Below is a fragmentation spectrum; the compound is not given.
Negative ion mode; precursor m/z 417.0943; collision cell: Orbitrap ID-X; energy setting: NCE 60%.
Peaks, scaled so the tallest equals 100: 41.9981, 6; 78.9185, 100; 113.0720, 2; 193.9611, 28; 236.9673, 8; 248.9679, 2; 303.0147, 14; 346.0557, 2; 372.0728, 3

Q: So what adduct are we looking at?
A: [M-H]-
Q: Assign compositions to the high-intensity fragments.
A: 372.0728 C18H19BrN3O-; 303.0147 C14H12BrN2O-; 236.9673 C9H6BrN2O-; 193.9611 C8H5BrN-; 78.9185 Br-; 41.9981 CNO-
Q: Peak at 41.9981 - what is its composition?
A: CNO-
Q: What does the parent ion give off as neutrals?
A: CH3NO (formamide (or NH3 + CO)) to 372.0728
Q: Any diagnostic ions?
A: 78.9185 = bromide, 41.9981 = cyanate
Q: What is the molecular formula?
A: C19H23BrN4O2
Q: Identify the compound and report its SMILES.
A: C1CN(C(=O)c2cc3c(Br)cccc3[nH]2)CCC1N1CCCC1C(N)=O
